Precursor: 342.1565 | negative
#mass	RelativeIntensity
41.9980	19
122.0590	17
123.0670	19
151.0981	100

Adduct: [M-H]-
Formula: C17H21N5O3
Fragments: 151.0981 C7H11N4-, 123.0670 C5H7N4-, 41.9980 CNO-
Smiles: CCNc1cc(NCCNC(=O)c2ccc3c(c2)OCO3)nc(C)n1
Instrument: Orbitrap ID-X
Collision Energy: 60% (normalized)
